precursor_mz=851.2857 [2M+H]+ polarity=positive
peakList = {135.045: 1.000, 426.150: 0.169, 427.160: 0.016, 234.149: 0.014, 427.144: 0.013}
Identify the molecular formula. C22H23N3O4S. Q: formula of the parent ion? C44H47N6O8S2+. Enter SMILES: O=C(Cn1cnc2sccc2c1=O)N(Cc1ccc2c(c1)OCO2)C1CCCCC1. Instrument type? Bruker timsTOF Pro 2. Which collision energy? 40 eV. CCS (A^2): 280.3.
